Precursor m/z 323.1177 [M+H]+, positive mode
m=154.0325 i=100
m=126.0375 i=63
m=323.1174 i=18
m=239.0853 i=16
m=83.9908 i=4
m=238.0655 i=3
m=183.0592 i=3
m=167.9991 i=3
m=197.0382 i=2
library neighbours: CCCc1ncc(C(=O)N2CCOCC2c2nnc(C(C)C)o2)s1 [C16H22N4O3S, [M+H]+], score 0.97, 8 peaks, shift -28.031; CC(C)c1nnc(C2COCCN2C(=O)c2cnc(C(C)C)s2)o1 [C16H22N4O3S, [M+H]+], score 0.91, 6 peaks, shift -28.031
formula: C14H18N4O3S
groups: amide, morpholine, thiazole
smiles: CCCc1ncc(C(=O)N2CCOCC2c2nnc(C)o2)s1
instrument: Bruker timsTOF Pro 2
collision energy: 20/40/60 eV combined
ccs: 178.6
